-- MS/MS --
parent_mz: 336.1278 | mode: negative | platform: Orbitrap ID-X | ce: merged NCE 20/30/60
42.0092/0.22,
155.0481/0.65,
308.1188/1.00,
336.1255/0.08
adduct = [M-H]-
neutral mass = 337.1348
candidate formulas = C15H17F2N5O2 (+0.1 ppm), C17H23NO4S (+0.9 ppm), C18H19N5S (-3.1 ppm), C13H22F2N3O3P (-4.8 ppm); 25 CHNOPSFCl formulas within 5 ppm
formula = C17H23NO4S
